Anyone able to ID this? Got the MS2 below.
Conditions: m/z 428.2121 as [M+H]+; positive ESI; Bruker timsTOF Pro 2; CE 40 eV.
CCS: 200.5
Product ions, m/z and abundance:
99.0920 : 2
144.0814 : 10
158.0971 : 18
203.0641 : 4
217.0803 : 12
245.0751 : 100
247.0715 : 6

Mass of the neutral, [M+H]+ basis: 428.2121 - 1.0073 = 427.2048 Da
Against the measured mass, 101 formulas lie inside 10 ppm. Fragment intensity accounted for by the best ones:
C20H23F2N9 +0.9 ppm, 100%
C19H30FN5O3S -1.2 ppm, 100%
C22H29N5O2S +1.5 ppm, 100%
Fragments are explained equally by C22H29N5O2S and C20H23F2N9; identified formula C22H29N5O2S (+1.5 ppm, RDBE 11).
Diagnostic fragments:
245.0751 C13H13N2OS+, loss of C9H17N3O
217.0803 C12H13N2S+, loss of C10H17N3O2
203.0641 C11H11N2S+, loss of C11H19N3O2
The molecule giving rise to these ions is Cc1ccc(C)c(-n2ccnc2SCC(=O)N2CCN(CC(=O)NC3CC3)CC2)c1 (C22H29N5O2S).
